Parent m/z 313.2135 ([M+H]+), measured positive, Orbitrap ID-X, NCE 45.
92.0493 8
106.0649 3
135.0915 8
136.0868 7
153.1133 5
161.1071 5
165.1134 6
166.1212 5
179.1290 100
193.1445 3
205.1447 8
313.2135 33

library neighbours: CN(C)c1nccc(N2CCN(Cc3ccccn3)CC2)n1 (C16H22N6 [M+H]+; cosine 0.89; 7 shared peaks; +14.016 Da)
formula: C17H24N6
fragments: 179.1290 C9H15N4+, 135.0915 C8H11N2+, 92.0493 C6H6N+
rdbe: 9
smiles: Cc1cc(N2CCN(Cc3ccncc3)CC2)nc(N(C)C)n1
